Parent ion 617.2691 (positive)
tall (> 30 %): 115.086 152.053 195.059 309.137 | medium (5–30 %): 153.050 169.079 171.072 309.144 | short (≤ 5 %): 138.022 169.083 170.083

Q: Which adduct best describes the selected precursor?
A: [2M+H]+
Q: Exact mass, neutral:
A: 308.1307
Q: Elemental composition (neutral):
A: C14H20N4O2S
Q: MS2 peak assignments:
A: 309.137 C14H21N4O2S+, 195.059 C9H11N2OS+, 152.053 C8H10NS+, 115.086 C5H11N2O+
Q: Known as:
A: 1-[cyclopropyl(4-methyl-1,3-thiazol-2-yl)methyl]-3-(1-methyl-2-oxopyrrolidin-3-yl)urea
Q: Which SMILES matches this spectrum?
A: Cc1csc(C(NC(=O)NC2CCN(C)C2=O)C2CC2)n1
Q: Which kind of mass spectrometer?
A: Bruker timsTOF Pro 2
Q: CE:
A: 40 eV
